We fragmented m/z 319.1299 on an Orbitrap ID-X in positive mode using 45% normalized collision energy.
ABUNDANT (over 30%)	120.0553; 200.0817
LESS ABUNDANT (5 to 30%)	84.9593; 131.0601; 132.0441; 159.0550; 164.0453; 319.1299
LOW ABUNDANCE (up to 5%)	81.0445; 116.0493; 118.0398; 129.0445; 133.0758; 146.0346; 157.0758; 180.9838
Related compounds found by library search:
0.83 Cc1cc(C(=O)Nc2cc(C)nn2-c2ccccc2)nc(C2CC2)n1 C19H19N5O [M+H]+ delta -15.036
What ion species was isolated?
[M+H]+
Possible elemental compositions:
C17H14N6O (-0.9 ppm), C12H25F2O3PS (-1.2 ppm), C19H17F3O (-1.7 ppm), C16H24ClFOS (+1.8 ppm), C14H23FN2OS2 (-3.0 ppm); 27 CHNOPSFCl formulas within 5 ppm
What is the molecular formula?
C17H14N6O
Key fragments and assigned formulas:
200.0817 C11H10N3O+; 146.0346 C7H4N3O+; 120.0553 C6H6N3+; 118.0398 C6H4N3+; 81.0445 C4H5N2+
What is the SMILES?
Cc1cc(NC(=O)c2ccc3nccn3n2)n(-c2ccccc2)n1
